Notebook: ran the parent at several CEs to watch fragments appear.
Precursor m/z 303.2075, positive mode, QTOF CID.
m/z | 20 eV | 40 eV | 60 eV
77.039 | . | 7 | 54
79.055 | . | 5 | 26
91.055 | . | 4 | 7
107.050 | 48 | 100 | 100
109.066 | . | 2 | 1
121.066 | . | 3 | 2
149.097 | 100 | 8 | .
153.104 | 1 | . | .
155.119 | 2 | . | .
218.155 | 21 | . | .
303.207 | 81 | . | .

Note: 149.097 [C10H13O+] is the top peak at low CE, replaced by 107.050 [C7H7O+] once the energy is high.
{"adduct": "[M+H]+", "fragments": "218.155 C14H20NO+; 149.097 C10H13O+; 107.050 C7H7O+; 79.055 C6H7+; 77.039 C6H5+", "formula": "C18H26N2O2", "smiles": "CC(C)Oc1ccccc1CN1CCCC1C(=O)NC1CC1"}
